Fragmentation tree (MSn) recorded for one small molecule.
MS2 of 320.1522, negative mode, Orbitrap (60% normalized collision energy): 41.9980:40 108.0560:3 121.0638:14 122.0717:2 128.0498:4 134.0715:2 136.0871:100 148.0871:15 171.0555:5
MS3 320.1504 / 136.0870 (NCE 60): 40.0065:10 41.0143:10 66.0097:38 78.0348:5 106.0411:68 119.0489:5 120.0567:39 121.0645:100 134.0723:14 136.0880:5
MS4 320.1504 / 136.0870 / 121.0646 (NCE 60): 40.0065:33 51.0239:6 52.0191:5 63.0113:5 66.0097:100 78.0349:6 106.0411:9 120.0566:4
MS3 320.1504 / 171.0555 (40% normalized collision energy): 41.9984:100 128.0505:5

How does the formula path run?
C18H18N5O-, minus C11H8N2O gives C7H10N3-, minus CH3 gives C6H7N3-
C18H18N5O-, minus C8H11N3 gives C10H7N2O-
Adduct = [M-H]-
Formula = C18H19N5O
Smiles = Cc1nc(C2CCN(C(=O)c3ccc4ncccc4c3)CC2)n[nH]1
Name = 6-[4-(5-METHYL-4H-1,2,4-TRIAZOL-3-YL)PIPERIDINE-1-CARBONYL]QUINOLINE
